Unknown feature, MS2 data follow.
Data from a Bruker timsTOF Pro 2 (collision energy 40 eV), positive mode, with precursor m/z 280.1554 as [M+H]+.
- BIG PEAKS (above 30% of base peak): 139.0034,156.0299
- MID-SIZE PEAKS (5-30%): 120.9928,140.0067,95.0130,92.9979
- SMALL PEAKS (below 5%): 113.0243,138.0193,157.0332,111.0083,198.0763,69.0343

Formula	C15H21NO4
Smiles	CC(C)N(C(=O)c1cc(C(=O)O)co1)C1CC(C)(C)C1
Name	5-[(3,3-dimethylcyclobutyl)(propan-2-yl)carbamoyl]furan-3-carboxylic acid
